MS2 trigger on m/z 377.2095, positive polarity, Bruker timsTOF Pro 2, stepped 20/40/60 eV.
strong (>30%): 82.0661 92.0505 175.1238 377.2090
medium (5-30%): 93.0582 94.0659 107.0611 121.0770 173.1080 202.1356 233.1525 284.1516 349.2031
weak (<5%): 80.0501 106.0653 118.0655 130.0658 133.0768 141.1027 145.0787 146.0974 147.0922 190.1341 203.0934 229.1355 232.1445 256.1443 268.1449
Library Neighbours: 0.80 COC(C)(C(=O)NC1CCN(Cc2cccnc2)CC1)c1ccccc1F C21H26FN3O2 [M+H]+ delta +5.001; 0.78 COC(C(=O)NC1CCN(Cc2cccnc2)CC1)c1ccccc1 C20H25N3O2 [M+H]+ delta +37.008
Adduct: [M+H]+
Formula: C21H24N6O
Precursor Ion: C21H25N6O+
Fragments: 175.1238 C11H15N2+; 173.1080 C11H13N2+; 121.0770 C7H9N2+; 107.0611 C6H7N2+; 94.0659 C6H8N+; 93.0582 C6H7N+; 92.0505 C6H6N+; 82.0661 C5H8N+
Groups: amide; tertiary amine; benzene ring; pyridine; piperidine
Smiles: O=C(Cn1cc(-c2ccccc2)nn1)NC1CCN(Cc2cccnc2)CC1
